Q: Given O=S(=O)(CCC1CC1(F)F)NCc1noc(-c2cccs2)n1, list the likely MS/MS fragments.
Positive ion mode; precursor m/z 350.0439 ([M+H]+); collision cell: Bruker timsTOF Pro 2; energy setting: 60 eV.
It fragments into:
77.0203 33 C3H3F2+
82.9951 5 C4H3S+
83.0298 5
85.0452 23 C5H6F+
94.0655 3
103.0359 2 C5H5F2+
110.9906 100
135.0149 8 C4H6FNOS+
CCS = 171.6
